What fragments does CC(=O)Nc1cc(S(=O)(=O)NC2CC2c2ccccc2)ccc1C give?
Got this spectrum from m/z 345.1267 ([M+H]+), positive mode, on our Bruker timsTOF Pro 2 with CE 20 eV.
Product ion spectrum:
strong (>30%): 126.0906 132.0815 [C9H10N+] 133.0893 [C9H11N+]
medium (5-30%): 107.0493 115.0568 117.0723 127.0997 148.0765 [C9H10NO+] 154.0848 170.0254 [C7H8NO2S+] 181.0563 [C9H11NOS+] 196.0446 [C9H10NO2S+] 212.0339 212.0387 [C9H10NO3S+] 212.0445 227.1165 345.1215
weak (<5%): 118.0655 [C8H8N+]
CCS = 181.4
